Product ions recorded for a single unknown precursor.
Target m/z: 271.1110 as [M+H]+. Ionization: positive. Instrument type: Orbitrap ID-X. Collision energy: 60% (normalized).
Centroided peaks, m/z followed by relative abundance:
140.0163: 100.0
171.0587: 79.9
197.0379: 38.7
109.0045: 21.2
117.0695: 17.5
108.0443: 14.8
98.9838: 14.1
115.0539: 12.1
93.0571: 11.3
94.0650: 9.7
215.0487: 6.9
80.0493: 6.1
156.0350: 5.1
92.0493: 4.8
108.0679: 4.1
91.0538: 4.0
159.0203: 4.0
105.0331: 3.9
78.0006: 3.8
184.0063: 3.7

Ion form [M+H]+; neutral M computed as 271.1110 - 1.0073 = 270.1037.
How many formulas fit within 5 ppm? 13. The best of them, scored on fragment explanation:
C12H18N2O3S -0.3 ppm, 89%
C11H20ClFO4 +1.1 ppm, 45%
C10H12F2N6O -1.3 ppm, 38%
C10H20FO5P +1.8 ppm, 45%
m/z 140.0163: C6H6NOS+ (C12H18N2O3S); unassigned (C11H20ClFO4).
Preferred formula C12H18N2O3S -- -0.3 ppm, RDBE 5, strongest fragment support.
Interpreting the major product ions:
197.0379 C8H9N2O2S+, loss of C4H10O
171.0587 C7H11N2OS+, loss of C5H8O2 (Boc group as isobutene + CO2)
140.0163 C6H6NOS+, loss of C6H13NO2
108.0443 C6H6NO+, loss of C6H13NO2S
93.0571 C6H7N+, loss of C6H12NO3S
Suggested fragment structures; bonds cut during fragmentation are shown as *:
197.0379 *C(=O)Nc1ccc(S(C)(=N)=O)cc1
171.0587 *Nc1ccc(S(C)(=N)=O)cc1
140.0163 *c1ccc(S(*)(=N)=O)cc1
93.0571 *Nc1ccc(*)cc1
This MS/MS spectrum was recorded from c1cc(NC(=O)OC(C)(C)C)ccc1S(C)(=N)=O, which has the formula C12H18N2O3S.
